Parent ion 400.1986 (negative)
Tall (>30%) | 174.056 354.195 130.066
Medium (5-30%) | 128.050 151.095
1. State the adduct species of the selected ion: [M+HCOO]-
2. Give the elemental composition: C19H25N5O2
3. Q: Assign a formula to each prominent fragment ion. 354.195 C19H24N5O2-; 174.056 C10H8NO2-; 130.066 C9H8N-
4. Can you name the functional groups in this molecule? amide, benzene ring, piperidine
5. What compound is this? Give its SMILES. CCn1cnnc1C1CCN(C(=O)CNC(=O)c2ccccc2C)CC1
6. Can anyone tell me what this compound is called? N-{2-[4-(4-ethyl-4H-1,2,4-triazol-3-yl)piperidin-1-yl]-2-oxoethyl}-2-methylbenzamide
7. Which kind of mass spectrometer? Bruker timsTOF Pro 2
8. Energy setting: 40 eV
9. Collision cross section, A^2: 192.9
